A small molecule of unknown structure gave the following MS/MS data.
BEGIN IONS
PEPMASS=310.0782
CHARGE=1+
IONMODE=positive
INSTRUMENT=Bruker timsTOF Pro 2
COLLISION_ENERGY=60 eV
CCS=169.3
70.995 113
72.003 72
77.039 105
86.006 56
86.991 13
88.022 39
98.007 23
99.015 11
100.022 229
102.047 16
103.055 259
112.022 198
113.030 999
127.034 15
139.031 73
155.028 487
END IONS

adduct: [M+H]+
formula: C14H16ClN3OS
groups: urea, benzene ring, thiazole, aryl chloride
smiles: Cc1ncc(CNC(=O)NC(C)c2ccc(Cl)cc2)s1
name: 1-[(1S)-1-(4-chlorophenyl)ethyl]-3-[(2-methyl-1,3-thiazol-5-yl)methyl]urea
